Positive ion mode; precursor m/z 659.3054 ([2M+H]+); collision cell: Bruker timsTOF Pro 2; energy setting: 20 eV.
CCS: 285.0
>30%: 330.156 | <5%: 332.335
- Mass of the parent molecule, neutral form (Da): 329.1488
- Top-ranked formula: C16H19N5O3
- What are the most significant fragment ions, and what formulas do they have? 330.156 C16H20N5O3+
